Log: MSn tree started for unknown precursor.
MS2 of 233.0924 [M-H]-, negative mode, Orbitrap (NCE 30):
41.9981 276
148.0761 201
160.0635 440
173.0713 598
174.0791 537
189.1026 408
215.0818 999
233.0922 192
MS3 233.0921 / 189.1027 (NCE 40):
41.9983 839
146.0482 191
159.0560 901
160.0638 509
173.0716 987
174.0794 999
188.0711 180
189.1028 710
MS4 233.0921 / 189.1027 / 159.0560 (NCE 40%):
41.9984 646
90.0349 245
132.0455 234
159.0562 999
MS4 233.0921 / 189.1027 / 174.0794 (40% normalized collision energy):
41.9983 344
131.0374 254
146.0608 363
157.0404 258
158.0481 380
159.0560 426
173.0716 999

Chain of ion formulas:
C12H13N2O3-, minus CO2 gives C11H13N2O-, minus C2H6 gives C9H7N2O-
C12H13N2O3-, minus CO2 gives C11H13N2O-, minus CH3 gives C10H10N2O-
Give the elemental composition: C12H14N2O3. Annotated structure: Cc1nc2onc(C)c2c(C)c1CCC(=O)O. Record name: 3-{trimethyl-[1,2]oxazolo[5,4-b]pyridin-5-yl}propanoic acid.
